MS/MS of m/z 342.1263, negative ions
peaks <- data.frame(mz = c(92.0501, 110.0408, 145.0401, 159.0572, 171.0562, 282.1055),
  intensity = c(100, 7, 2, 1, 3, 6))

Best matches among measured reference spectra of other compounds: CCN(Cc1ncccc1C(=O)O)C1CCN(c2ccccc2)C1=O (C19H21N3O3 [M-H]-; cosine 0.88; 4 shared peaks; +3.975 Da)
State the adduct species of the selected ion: [M-H]-
Enter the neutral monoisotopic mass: 343.1332
What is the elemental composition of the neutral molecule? C18H18FN3O3
Enter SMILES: CN(Cc1ncccc1C(=O)O)C1CCN(c2ccccc2F)C1=O
Compound: 2-({[1-(2-fluorophenyl)-2-oxopyrrolidin-3-yl](methyl)amino}methyl)pyridine-3-carboxylic acid
Instrument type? Bruker timsTOF Pro 2
CE: 40 eV
CCS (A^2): 191.1
